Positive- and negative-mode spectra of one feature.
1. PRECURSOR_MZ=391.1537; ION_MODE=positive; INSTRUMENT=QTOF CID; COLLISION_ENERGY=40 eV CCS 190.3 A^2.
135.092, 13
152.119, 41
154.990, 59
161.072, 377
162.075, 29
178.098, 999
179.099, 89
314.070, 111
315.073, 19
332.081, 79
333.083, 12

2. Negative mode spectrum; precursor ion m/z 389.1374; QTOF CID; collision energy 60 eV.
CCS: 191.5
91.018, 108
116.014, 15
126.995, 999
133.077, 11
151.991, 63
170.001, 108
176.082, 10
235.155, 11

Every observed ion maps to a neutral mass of 390.1464 from 391.1537 as [M+H]+; 390.1447 from 389.1374 as [M-H]-.
Formula: C19H23ClN4O3. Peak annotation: from the [M+H]+ precursor, 332.081 C16H15ClN3O3+, 314.070 C16H13ClN3O2+, 178.098 C9H12N3O+, 161.072 C9H9N2O+, 154.990 C7H4ClO2+. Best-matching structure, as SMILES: CC(C)NC(=O)c1cnn2c1CC(CNC(=O)c1cc(Cl)ccc1O)CC2.
